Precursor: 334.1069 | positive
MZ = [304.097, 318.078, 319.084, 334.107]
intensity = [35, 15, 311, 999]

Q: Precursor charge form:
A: [M+H]+
Q: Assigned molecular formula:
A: C20H15NO4
Q: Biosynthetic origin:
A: Alkaloids / Tyrosine alkaloids
Q: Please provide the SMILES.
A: CN1Cc2c(ccc3c2OCO3)-c2ccc3cc4c(cc3c21)OCO4
Q: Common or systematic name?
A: Dihydrosanguinarine
Q: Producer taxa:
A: Chelidonium majus, Papaver somniferum, Papaver bracteatum and others
Q: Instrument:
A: Orbitrap ID-X
Q: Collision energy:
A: 20% (normalized)
